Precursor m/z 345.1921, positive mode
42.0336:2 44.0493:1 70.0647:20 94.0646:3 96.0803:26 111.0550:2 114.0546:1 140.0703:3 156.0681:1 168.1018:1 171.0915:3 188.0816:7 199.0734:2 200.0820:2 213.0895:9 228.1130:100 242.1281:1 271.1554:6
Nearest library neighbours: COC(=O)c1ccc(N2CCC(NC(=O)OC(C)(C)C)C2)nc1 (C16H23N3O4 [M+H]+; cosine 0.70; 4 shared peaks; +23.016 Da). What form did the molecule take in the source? [M+H]+. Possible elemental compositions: C18H24N4O3 (0.0 ppm), C10H28N6O5S (+1.8 ppm), C13H24F4N4O2 (+3.7 ppm), C11H21FN10O2 (+4.4 ppm); 23 CHNOPSFCl formulas within 5 ppm. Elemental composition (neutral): C18H24N4O3. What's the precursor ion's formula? C18H25N4O3+. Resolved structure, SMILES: CCOC(=O)CN1CCC(c2nn(C)c(=O)n2-c2ccccc2)CC1. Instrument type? Orbitrap ID-X. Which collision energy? NCE 60.
